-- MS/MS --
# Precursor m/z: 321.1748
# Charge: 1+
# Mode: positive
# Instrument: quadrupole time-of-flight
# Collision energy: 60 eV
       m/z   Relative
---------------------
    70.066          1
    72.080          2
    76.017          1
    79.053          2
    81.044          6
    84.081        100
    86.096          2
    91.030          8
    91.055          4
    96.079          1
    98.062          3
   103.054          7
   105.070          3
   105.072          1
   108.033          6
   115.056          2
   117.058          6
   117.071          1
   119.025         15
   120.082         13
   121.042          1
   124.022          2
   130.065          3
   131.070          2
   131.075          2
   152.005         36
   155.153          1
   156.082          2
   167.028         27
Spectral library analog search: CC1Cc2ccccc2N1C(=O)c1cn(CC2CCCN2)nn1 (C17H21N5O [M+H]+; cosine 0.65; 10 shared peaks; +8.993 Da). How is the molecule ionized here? [M+H]+. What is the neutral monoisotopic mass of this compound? 320.1671. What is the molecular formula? C16H24N4OS. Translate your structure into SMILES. CSc1cc(NC(=O)N2CCC(CN3CCCC3)C2)ccn1. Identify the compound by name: N-[2-(methylsulfanyl)pyridin-4-yl]-3-[(pyrrolidin-1-yl)methyl]pyrrolidine-1-carboxamide.
